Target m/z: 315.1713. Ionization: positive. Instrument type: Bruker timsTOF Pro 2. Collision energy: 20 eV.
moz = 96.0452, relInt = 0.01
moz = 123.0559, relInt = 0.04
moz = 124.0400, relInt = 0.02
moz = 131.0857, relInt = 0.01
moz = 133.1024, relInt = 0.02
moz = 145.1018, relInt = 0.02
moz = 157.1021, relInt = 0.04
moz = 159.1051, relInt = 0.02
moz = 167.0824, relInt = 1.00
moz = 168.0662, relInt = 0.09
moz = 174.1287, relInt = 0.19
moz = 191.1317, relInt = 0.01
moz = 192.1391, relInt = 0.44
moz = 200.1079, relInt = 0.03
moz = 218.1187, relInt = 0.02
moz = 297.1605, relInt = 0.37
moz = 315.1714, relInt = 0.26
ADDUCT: [M+H]+
FORMULA: C18H22N2O3
SMILES: Cc1ccc(C2CN(C(=O)Cc3cc(C)on3)CCO2)c(C)c1
